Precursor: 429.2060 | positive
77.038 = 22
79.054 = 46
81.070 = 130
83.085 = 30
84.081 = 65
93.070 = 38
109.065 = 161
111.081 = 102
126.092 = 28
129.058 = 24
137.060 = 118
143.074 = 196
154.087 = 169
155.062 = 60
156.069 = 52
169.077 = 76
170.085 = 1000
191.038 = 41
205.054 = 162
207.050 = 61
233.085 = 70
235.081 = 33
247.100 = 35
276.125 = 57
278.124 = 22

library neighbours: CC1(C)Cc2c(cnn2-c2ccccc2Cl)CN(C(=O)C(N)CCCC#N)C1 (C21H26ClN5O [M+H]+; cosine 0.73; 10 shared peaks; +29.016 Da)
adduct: [M+H]+
neutral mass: 428.1979
formula: C23H29ClN4O2
fragments: 205.054 C11H10ClN2+, 170.085 C11H10N2+, 154.087 C8H12NO2+
smiles: Clc1ccccc1-n1ncc2c1CC(C)(C)CN(C(=O)CCC1(C)CCC(=O)N1)C2
instrument: Bruker timsTOF Pro 2
collision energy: 60 eV
ccs: 191.8
